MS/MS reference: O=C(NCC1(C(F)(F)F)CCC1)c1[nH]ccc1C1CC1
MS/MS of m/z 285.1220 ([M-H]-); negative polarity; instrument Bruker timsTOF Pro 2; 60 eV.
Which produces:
low abundance at m/z 142.068.
less abundant at m/z 116.051; 132.047.
abundant at m/z 106.067; 131.059; 197.072.
